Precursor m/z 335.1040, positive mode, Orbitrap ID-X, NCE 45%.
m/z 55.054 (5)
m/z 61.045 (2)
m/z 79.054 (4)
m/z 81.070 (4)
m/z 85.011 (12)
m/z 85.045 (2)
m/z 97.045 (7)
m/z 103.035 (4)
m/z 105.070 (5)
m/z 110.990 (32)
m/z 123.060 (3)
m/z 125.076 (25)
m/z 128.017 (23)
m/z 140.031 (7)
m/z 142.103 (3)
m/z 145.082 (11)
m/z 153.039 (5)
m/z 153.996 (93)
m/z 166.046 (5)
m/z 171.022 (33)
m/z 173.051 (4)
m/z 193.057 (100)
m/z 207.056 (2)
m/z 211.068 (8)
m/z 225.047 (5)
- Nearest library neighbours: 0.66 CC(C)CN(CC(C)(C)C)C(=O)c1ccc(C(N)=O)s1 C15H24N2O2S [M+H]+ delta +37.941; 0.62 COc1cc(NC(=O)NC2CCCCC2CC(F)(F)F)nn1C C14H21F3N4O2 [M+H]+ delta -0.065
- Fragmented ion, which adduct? [M+H]+
- Neutral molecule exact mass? 334.0963
- Formulas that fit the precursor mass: C7H17F3N8S2 (-0.7 ppm), C14H17F3N2O2S (+1.3 ppm), C19H14F4O (-4.1 ppm); 44 CHNOPSFCl formulas within 5 ppm
- Which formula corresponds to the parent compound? C14H17F3N2O2S
- Major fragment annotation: 171.022 C6H7N2O2S+; 153.996 C6H4NO2S+; 145.082 C8H11F2+; 128.017 C5H6NOS+; 125.076 C8H10F+; 110.990 C5H3OS+; 97.045 C6H6F+; 85.011 C4H5S+
- Canonical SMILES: NC(=O)c1ccc(C(=O)NCC2CCC(C(F)(F)F)CC2)s1
